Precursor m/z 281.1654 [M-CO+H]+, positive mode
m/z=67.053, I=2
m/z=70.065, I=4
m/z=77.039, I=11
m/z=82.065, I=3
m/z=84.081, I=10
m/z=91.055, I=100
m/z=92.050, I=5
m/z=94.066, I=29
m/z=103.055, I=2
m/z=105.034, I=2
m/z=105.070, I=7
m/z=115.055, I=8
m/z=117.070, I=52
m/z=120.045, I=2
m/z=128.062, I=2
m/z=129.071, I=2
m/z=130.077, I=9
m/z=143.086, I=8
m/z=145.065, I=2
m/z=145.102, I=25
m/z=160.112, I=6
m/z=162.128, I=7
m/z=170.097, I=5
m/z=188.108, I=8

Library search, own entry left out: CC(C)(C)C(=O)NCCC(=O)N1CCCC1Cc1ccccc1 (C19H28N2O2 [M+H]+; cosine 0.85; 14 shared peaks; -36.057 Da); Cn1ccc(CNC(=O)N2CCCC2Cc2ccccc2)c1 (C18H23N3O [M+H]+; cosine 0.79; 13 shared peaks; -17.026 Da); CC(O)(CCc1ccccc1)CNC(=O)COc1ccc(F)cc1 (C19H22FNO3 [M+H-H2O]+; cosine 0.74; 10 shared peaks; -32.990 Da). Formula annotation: C19H20N2O2. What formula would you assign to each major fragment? 117.070 C9H9+, 94.066 C6H8N+, 91.055 C7H7+. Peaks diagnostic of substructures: 91.055 = benzyl/tropylium, 84.081 = tetrahydropyridinium (piperidine type), 77.039 = phenyl. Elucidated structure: N(C(=O)C(=O)N1CCCCC1c1ccccc1)c1ccccc1. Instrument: Bruker timsTOF Pro 2. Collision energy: 40 eV. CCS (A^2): 164.8.
